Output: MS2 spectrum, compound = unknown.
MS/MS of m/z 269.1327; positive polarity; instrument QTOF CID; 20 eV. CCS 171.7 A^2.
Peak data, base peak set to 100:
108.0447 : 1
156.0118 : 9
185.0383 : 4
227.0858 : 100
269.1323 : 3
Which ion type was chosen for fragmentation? [M+H]+. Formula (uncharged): C13H20N2O2S. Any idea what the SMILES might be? c1cc(NCCC=C)ccc1S(=O)(=O)NC(C)C.
